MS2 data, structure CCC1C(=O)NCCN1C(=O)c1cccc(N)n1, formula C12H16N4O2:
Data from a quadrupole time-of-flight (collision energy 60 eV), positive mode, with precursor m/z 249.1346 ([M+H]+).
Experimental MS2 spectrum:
Large, over 30%:
93.046 / 66.034
Medium, 5 to 30%:
120.056 / 103.029
Small, up to 5%:
85.075
Ion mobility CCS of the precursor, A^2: 157.6
